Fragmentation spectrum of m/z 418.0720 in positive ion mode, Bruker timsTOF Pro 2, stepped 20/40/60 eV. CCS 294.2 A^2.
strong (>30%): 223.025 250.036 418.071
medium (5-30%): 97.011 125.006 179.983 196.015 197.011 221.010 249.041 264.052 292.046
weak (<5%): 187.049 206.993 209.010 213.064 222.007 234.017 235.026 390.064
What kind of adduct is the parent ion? [M+H]+
Neutral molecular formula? C16H15ClF3N5OS
Which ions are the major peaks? 250.036 C9H8ClF3N3+; 249.041 C10H9ClF3N2+; 209.010 C7H5ClF3N2+; 206.993 C7H3ClF3N2+; 179.983 C6H2ClF3N+
Propose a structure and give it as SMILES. O=C(c1snnc1C1CC1)N1CCN(c2ncc(C(F)(F)F)cc2Cl)CC1
Library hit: 1-[3-chloro-5-(trifluoromethyl)pyridin-2-yl]-4-(4-cyclopropyl-1,2,3-thiadiazole-5-carbonyl)piperazine
